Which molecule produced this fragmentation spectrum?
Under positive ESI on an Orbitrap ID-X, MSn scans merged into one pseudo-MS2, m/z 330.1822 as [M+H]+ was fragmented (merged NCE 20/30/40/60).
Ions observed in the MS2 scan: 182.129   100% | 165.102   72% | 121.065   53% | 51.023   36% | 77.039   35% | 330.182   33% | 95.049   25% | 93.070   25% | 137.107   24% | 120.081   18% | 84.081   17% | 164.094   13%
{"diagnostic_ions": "84.081 = tetrahydropyridinium (piperidine type); 77.039 = phenyl", "formula": "C18H23N3O3", "rdbe": "9", "smiles": "Cc1c(C2CCN(C(=O)C(C)Oc3ccccc3)CC2)noc1N", "name": "1-[4-(5-AMINO-4-METHYL-1,2-OXAZOL-3-YL)PIPERIDIN-1-YL]-2-PHENOXYPROPAN-1-ONE"}
